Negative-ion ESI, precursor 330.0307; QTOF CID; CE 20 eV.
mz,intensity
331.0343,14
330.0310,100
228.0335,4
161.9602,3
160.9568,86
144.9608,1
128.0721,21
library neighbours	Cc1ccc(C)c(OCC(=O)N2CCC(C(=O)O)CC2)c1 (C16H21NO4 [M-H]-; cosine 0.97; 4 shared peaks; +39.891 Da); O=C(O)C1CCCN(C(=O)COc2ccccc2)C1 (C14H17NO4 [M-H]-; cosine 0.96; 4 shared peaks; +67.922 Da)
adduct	[M-H]-
neutral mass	331.0378
candidate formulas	C14H15Cl2NO4 (+0.5 ppm), C10H16ClF2N3OS2 (-3.5 ppm), C19H10NO3P (-5.6 ppm), C15H7F2N3O4 (-7.5 ppm); 89 CHNOPSFCl formulas within 10 ppm
formula	C14H15Cl2NO4
smiles	O=C(O)C1CCN(C(=O)COc2cc(Cl)cc(Cl)c2)CC1
